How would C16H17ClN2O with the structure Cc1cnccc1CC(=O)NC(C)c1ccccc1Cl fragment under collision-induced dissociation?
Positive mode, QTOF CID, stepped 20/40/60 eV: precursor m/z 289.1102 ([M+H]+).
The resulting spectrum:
m=77.040 i=13 = C6H5+
m=79.055 i=2 = C6H7+
m=92.050 i=5 = C6H6N+
m=93.058 i=7 = C6H7N+
m=103.055 i=26 = C8H7+
m=106.066 i=9 = C7H8N+
m=107.073 i=20 = C7H9N+
m=108.081 i=68 = C7H10N+
m=134.061 i=24 = C8H8NO+
m=139.031 i=22 = C8H8Cl+
m=289.111 i=100 = C16H18ClN2O+
CCS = 172.1
